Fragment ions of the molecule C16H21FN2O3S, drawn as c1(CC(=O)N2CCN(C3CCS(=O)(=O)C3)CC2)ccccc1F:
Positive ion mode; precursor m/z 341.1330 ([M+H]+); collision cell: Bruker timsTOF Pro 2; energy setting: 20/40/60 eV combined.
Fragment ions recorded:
[109.0452,100] [341.1331,74] [205.1007,67] [87.0917,15] [125.1075,10] [83.0291,7] [162.0589,7] [298.0903,6] [207.0981,4] [84.0682,4]
CCS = 178.1
